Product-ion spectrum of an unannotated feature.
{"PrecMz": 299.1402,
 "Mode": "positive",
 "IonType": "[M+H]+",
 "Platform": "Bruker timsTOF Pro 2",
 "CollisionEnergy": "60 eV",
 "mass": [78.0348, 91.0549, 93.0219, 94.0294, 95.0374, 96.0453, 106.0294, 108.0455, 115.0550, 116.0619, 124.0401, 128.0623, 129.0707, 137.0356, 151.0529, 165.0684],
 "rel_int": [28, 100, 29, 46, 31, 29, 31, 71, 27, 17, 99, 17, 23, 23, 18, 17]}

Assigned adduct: [M+H]+. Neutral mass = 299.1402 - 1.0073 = 298.1329 Da.
For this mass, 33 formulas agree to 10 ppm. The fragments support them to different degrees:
C14H19FN2O4 +0.1 ppm, 100%
C10H18N8OS +1.7 ppm, 100%
C17H18N2O3 +4.0 ppm, 100%
Tied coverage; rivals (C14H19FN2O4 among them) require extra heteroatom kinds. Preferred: C17H18N2O3, +4.0 ppm, RDBE 10.
Top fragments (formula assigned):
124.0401 C6H6NO2+, loss of C11H13NO
108.0455 C6H6NO+, loss of C11H13NO2
106.0294 C6H4NO+, loss of C11H15NO2
96.0453 C5H6NO+, loss of C12H13NO2
95.0374 C5H5NO+, loss of C12H14NO2
94.0294 C5H4NO+, loss of C12H15NO2
91.0549 C7H7+, loss of C10H12N2O3; benzyl/tropylium
The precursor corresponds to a C17H18N2O3 species with structure c1(C2CC2(C)NC(=O)c2c[nH]c(=O)cc2OC)ccccc1.
